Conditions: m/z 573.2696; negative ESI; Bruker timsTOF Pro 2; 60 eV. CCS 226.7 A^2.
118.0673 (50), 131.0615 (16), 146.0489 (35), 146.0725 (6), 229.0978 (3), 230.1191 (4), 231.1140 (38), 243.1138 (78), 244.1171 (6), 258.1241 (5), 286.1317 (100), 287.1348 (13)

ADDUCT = [2M-H]-
FORMULA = C14H17N5O2
SMILES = CC1CCC(C(=O)Nc2cccc(Cc3nn[nH]n3)c2)O1
